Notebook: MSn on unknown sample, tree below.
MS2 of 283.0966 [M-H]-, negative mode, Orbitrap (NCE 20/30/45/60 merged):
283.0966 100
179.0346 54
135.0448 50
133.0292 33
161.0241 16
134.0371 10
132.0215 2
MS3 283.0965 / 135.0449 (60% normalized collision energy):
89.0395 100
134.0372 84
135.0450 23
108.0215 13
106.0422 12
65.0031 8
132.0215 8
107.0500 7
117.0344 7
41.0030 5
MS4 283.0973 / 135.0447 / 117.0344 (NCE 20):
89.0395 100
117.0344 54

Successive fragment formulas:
C17H15O4-, minus C9H8O2 gives C8H7O2-, minus H2O gives C8H5O-
Formula	C17H16O4
Class	Cinnamic acids and derivatives / Hydroxycinnamic acids and derivatives
Smiles	c1ccccc1CCOC(=O)C=Cc1ccc(O)c(O)c1
Name	Caffeic acid phenethyl ester
